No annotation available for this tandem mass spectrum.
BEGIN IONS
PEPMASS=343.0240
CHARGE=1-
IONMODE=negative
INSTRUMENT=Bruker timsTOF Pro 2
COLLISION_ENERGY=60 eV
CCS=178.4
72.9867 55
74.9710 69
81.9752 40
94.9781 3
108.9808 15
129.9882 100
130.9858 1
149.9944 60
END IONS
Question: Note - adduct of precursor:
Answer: [M-H]-
Question: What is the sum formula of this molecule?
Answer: C13H11ClF2N4OS
Question: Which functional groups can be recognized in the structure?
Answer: urea; benzene ring; aryl chloride
Question: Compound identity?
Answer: 1-(5-chloro-2,3-dihydro-1H-inden-1-yl)-3-[5-(difluoromethyl)-1,3,4-thiadiazol-2-yl]urea
Question: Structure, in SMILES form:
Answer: n1nc(NC(=O)NC2CCc3cc(Cl)ccc32)sc1C(F)F
